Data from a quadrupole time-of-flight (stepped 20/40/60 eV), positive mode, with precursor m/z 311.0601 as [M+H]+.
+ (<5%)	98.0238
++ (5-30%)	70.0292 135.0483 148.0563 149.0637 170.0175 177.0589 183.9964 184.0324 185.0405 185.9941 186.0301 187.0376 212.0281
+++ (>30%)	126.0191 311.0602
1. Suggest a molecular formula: C14H12ClFN2O3
2. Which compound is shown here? 6-chloro-8-fluoro-1-(3-methoxy-1,2-oxazole-5-carbonyl)-1,2,3,4-tetrahydroquinoline
3. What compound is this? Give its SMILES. COc1cc(C(=O)N2CCCc3cc(Cl)cc(F)c32)on1
